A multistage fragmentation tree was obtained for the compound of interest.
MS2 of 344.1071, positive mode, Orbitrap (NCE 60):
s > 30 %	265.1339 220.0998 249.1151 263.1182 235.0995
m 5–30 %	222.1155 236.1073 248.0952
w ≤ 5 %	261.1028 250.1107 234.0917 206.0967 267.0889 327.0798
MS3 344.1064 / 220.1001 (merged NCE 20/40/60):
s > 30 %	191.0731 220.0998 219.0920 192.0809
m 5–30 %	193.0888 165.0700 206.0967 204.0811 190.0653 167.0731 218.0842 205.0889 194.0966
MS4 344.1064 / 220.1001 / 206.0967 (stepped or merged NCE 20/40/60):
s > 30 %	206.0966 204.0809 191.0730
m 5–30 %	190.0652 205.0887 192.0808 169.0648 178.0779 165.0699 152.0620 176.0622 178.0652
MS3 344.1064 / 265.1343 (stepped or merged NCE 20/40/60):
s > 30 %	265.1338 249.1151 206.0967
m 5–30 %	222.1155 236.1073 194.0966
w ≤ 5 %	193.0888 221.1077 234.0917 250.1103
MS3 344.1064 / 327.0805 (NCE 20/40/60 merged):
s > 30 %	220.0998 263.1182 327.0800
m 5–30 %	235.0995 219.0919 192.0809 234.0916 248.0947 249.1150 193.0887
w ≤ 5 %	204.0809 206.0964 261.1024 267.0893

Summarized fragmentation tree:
C17H18N3O3S+, minus HNO2S gives C17H17N2O+
C17H18N3O3S+, minus H3N gives C17H15N2O3S+
1. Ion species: [M+H]+
2. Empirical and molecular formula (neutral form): C17H17N3O3S
3. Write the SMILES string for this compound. COc1ccc2c(-c3ccc(CNS(N)(=O)=O)cc3)ccnc2c1
4. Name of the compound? Enpp-1-IN-1
